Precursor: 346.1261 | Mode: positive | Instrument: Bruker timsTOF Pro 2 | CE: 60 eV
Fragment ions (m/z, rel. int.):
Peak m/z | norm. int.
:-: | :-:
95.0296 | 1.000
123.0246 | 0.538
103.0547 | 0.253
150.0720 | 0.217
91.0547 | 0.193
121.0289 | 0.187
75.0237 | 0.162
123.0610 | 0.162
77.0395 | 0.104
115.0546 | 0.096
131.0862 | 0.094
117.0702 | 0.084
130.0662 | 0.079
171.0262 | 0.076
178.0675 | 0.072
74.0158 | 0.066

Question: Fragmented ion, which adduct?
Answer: [M+H]+
Question: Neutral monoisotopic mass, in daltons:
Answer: 345.1176
Question: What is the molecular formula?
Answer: C19H17F2NO3
Question: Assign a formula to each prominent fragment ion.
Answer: 123.0246 C7H4FO+; 121.0289 C7H5O2+; 103.0547 C8H7+; 95.0296 C6H4F+; 91.0547 C7H7+
Question: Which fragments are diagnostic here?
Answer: 91.0547 = benzyl/tropylium
Question: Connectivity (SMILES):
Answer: c1ccc(OC(F)F)c(C(=O)N2CCC3(C2)OCc2ccccc23)c1
